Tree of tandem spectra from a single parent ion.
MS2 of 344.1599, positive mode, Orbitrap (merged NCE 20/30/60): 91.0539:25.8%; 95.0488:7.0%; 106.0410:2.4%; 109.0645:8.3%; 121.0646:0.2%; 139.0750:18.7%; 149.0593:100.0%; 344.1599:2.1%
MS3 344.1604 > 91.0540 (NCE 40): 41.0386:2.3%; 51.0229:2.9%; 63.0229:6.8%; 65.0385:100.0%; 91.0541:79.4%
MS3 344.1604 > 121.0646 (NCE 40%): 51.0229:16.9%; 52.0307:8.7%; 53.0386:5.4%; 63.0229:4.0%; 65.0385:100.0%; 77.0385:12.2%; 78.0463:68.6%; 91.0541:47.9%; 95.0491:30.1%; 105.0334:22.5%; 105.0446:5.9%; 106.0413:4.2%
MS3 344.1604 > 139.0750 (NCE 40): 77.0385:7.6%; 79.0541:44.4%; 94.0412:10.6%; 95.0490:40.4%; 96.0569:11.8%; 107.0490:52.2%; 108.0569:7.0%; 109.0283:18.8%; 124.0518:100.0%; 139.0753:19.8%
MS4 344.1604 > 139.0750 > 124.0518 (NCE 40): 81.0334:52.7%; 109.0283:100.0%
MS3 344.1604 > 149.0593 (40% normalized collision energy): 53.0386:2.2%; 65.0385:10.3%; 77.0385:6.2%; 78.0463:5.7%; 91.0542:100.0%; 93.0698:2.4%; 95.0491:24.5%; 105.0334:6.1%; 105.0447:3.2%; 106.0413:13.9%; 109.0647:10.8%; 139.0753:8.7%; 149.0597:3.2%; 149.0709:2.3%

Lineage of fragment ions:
C18H22N3O4+ -(C11H15N3O4)-> C7H7+
C18H22N3O4+ -(C10H13N3O3)-> C8H9O+
C18H22N3O4+ -(C9H13N3O2)-> C9H9O2+
Adduct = [M+H]+
Formula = C18H21N3O4
Smiles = COc1cc(C(=O)N2CCN(C(=O)c3ncoc3C)CC2)ccc1C
